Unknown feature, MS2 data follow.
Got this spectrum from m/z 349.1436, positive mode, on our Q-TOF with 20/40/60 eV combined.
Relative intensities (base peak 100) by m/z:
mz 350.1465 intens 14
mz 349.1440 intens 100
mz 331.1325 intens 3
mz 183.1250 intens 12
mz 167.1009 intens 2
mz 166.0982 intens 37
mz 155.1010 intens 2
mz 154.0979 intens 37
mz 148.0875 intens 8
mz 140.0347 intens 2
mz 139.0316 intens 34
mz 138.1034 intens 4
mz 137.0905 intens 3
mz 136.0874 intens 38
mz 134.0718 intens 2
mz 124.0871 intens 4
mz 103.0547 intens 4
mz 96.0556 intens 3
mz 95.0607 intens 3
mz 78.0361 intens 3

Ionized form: [M+H]+. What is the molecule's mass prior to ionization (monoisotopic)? 348.1353. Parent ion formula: C17H22ClN4O2+. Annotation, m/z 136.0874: C7H10N3+. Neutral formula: C17H21ClN4O2. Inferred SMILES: C(C(=O)NCC1CCOC1c1nnc(C)[nH]1)c1cccc(C)c1Cl.
